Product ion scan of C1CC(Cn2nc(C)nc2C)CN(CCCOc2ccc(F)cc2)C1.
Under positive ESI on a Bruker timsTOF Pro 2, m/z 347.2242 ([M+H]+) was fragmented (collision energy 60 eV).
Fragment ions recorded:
  79.0550 : 13
  82.0653 : 28 C5H8N+
  84.0810 : 19 C5H10N+
  95.0296 : 31 C6H4F+
  96.0811 : 60 C6H10N+
  97.0451 : 17 C6H6F+
  98.0717 : 22 C4H8N3+
  110.0967 : 100 C7H12N+
  112.1128 : 20 C7H14N+
  124.1125 : 18 C8H14N+
  125.0403 : 32 C7H6FO+
  136.0873 : 50 C7H10N3+
  137.0946 : 17 C9H13O+
  138.1286 : 20 C9H16N+
  150.1030 : 18 C8H12N3+
  164.1195 : 22
Collision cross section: 183.2
